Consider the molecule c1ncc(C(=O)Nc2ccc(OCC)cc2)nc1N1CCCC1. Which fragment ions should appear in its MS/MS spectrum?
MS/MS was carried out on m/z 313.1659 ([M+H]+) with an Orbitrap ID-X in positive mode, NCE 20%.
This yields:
m/z 313.1660 100 (C17H21N4O2+) | 148.0869 11 (C8H10N3+) | 166.0976 10 | 295.1558 9 (C17H19N4O+) | 194.0924 5.
